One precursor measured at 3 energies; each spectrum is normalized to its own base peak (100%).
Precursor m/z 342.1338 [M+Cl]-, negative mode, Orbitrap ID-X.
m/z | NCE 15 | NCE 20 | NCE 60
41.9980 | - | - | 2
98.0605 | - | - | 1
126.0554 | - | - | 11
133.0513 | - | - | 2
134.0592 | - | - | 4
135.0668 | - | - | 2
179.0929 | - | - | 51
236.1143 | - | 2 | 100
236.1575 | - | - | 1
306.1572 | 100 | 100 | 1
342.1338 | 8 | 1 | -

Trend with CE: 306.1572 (C14H20N5O3-) dominant early, 236.1143 (C10H14N5O2-) dominant late.
Note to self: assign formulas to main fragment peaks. 306.1572 C14H20N5O3-, 236.1143 C10H14N5O2-, 179.0929 C8H11N4O-. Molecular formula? C14H21N5O3. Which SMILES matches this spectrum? CCCC(=O)NCC(=O)Nc1cnc(N2CCOCC2)nc1.
